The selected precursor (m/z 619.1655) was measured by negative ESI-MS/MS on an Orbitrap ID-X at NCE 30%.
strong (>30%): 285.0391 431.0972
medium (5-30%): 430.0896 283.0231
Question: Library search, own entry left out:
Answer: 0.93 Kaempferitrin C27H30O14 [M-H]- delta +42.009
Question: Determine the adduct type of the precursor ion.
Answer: [M-H]-
Question: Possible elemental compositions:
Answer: C34H31ClF6S (-1.8 ppm), C29H32O15 (-2.2 ppm), C19H41Cl2F2N6O4PS2 (+2.3 ppm), C24H23F3N10O7 (+3.9 ppm), C21H36Cl2F2N8O3S2 (+5.0 ppm); 497 CHNOPSFCl formulas within 5 ppm
Question: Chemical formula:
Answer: C29H32O15
Question: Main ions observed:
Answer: 431.0972 C21H19O10-, 430.0896 C21H18O10-, 285.0391 C15H9O6-, 283.0231 C15H7O6-
Question: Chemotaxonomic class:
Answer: Flavonoids / Flavonoid glycosides
Question: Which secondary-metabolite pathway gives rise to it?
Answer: Shikimates and Phenylpropanoids > Flavonoids
Question: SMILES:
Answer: o1c(-c2ccc(O)cc2)c(OC2OC(C)C(OC(C)=O)C(O)C2O)c(=O)c2c(O)cc(OC3OC(C)C(O)C(O)C3O)cc12
Question: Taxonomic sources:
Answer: Epimedium sutchuenense, Dryopteris crassirhizoma
